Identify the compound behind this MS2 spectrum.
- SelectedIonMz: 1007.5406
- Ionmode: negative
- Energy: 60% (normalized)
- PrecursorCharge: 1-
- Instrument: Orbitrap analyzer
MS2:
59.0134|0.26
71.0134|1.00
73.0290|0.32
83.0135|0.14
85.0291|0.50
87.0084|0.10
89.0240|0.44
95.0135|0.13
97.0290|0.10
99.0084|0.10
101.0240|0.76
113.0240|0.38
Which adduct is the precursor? [M+HCOO]-
Key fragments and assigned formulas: 113.0240 C5H5O3-, 101.0240 C4H5O3-, 89.0240 C3H5O3-, 85.0291 C4H5O2-, 71.0134 C3H3O2-
Determine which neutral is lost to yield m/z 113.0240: C44H78O18
Formula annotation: C48H82O19
Sum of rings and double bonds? 8
What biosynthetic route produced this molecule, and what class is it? Terpenoids / Triterpenoids / Cucurbitane triterpenoids
Contained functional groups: alcohol, glycoside, steroid-type tetracycle
Output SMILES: CC(CCC(OC1OC(COC2OC(CO)C(O)C(O)C2O)C(O)C(O)C1O)C(C)(C)O)C1CCC2(C)C3CC=C4C(CCC(OC5OC(CO)C(O)C(O)C5O)C4(C)C)C3(C)C(O)CC12C
Any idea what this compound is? Mogroside III
